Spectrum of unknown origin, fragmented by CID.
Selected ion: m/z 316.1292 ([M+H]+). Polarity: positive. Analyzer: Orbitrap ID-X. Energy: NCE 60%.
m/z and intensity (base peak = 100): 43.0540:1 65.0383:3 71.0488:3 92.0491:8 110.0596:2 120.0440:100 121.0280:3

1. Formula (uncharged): C16H17N3O4
2. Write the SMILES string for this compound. CCCC(=O)Nc1ccc(C(=O)NNC(=O)c2ccco2)cc1
